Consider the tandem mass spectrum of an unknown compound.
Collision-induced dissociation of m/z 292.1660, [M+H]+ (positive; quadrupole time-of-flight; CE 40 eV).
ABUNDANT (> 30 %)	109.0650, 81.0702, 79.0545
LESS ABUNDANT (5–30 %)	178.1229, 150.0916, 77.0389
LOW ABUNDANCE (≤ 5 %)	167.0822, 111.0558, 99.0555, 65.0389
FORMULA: C15H21N3O3
NAME: 2-cyclobutylidene-N-[(3S,4S)-4-[(1-methyl-1H-pyrazol-4-yl)oxy]oxolan-3-yl]propanamide
SMILES: CC(C(=O)NC1COCC1Oc1cnn(C)c1)=C1CCC1
